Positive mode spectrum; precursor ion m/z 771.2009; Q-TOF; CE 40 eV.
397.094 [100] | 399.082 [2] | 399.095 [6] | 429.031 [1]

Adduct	[2M+Na]+
Formula	C17H18N4O4S
Precursor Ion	C34H36N8NaO8S2+
Fragments	397.094 C17H18N4NaO4S+
